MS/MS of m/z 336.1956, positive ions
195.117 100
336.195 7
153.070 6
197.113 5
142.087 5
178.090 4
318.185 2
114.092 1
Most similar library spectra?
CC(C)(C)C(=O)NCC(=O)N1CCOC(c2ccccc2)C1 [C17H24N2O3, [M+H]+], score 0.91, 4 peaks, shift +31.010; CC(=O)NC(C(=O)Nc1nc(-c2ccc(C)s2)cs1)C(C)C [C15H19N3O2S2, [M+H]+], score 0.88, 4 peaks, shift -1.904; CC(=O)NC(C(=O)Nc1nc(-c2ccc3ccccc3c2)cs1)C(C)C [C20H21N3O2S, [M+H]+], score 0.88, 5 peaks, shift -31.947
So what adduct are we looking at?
[M+H]+
Which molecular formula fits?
C14H29N3O4S
Structure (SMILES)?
CS(=O)(=O)N(CCCNC(=O)CNC(=O)C(C)(C)C)C(C)C
Identify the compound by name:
2,2-dimethyl-N-[({3-[N-(propan-2-yl)methanesulfonamido]propyl}carbamoyl)methyl]propanamide
MS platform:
Bruker timsTOF Pro 2
Collision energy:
20 eV
Collision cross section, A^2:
172.9
